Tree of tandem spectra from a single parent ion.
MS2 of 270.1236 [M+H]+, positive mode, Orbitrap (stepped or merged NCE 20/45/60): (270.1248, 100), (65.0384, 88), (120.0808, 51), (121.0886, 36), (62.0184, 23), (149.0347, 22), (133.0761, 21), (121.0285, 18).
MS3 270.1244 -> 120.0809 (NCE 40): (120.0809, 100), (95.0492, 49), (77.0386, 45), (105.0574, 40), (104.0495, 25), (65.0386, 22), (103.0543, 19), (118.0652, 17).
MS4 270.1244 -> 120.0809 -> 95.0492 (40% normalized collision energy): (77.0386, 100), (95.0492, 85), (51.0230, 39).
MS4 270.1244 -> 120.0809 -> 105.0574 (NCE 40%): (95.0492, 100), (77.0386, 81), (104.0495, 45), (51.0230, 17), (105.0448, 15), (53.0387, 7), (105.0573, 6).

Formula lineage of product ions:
C15H16N3O2+ -(C7H6N2O2)-> C8H10N+ -(CH3)-> C7H7N+
Question: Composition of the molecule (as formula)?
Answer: C15H15N3O2
Question: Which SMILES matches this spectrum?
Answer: CN(C)c1ccc(N=Nc2ccc(C(=O)O)cc2)cc1
